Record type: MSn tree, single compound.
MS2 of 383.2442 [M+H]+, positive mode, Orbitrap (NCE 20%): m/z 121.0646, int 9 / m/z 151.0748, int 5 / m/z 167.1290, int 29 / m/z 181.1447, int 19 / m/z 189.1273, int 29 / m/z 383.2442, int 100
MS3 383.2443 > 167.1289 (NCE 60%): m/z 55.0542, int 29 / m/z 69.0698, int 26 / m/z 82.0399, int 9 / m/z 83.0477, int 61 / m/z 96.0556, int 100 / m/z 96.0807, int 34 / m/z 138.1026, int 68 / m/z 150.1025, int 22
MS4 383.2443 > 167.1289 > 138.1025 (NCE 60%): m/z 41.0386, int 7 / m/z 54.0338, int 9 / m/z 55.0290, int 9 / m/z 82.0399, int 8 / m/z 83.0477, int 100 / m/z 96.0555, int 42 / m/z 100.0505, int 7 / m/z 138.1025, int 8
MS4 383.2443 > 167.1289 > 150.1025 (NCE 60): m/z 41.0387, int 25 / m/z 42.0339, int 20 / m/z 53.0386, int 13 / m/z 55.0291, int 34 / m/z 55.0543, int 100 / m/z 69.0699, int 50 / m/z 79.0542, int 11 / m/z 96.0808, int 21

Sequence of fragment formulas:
C22H31N4O2+ -(C14H16O2)-> C8H15N4+ -(CH3N)-> C7H12N3+
C22H31N4O2+ -(C14H16O2)-> C8H15N4+ -(H3N)-> C8H12N3+
FORMULA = C22H30N4O2
SMILES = COc1ccccc1C1(C(=O)NCc2nnc3n2CCCCC3)CCCCC1
